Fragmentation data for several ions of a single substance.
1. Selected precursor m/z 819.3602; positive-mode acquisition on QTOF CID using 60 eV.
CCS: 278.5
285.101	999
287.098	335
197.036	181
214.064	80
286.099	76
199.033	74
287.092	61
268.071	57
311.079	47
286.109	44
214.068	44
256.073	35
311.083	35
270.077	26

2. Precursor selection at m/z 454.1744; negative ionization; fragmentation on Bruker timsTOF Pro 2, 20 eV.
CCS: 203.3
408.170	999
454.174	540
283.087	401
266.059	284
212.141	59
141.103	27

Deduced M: 409.1765 from 819.3602 as [2M+H]+; 409.1762 from 454.1744 as [M+HCOO]-.
{"formula": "C20H28ClN3O4", "fragments": "from the [M+HCOO]- precursor, 408.170 C20H27ClN3O4-, 283.087 C13H16ClN2O3-, 266.059 C13H13ClNO3-, 212.141 C10H18N3O2-", "smiles": "O=C(CCNC(=O)NC1CCCCC1)NCCc1cc(Cl)c2c(c1)OCCO2"}
